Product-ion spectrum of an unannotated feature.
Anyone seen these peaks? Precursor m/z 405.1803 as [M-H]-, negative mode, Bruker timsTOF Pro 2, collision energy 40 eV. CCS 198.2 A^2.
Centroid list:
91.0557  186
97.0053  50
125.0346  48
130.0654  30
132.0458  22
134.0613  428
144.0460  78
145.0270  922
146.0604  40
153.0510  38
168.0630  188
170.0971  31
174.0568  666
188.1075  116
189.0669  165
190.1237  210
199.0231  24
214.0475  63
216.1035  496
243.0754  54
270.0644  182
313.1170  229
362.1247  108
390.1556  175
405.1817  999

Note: [M-H]- assumed; M = 405.1803 + 1.0073 = 406.1876 Da.
10 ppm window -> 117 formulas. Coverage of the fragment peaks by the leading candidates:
C15H25F3N8S +0.2 ppm, 96%
C17H23FN8O3 -0.3 ppm, 97%
C19H26F4N2O3 -0.9 ppm, 96%
C22H25F3N2O2 +1.9 ppm, 100%
C20H22N8O2 +2.5 ppm, 99%
m/z 153.0510 cannot arise from C20H22N8O2, but from C22H25F3N2O2 it is readily C9H7F2-.
Chosen: C22H25F3N2O2. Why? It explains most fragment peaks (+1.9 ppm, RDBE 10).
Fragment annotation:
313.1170 C15H16F3N2O2-, loss of C7H8
216.1035 C13H14NO2-, loss of C9H10F3N
190.1237 C12H16NO-, loss of C10H8F3NO
174.0568 C10H8NO2-, loss of C12H16F3N
168.0630 C9H8F2N-, loss of C13H16FNO2
145.0270 C7H4F3-, loss of C15H20N2O2
134.0613 C8H8NO-, loss of C14H16F3NO
Observed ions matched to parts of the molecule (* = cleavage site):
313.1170 *C(=O)NC(C(=O)NC(C)c1ccc(C(F)(F)F)cc1)C(C)C
216.1035 *C(=O)C(NC(=O)c1ccccc1C)C(C)C
190.1237 *C(NC(=O)c1ccccc1C)C(C)C
174.0568 *C(=O)C(*)NC(=O)c1ccccc1C
Note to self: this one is O=C(NC(C(=O)NC(C)c1ccc(C(F)(F)F)cc1)C(C)C)c1ccccc1C, C22H25F3N2O2.
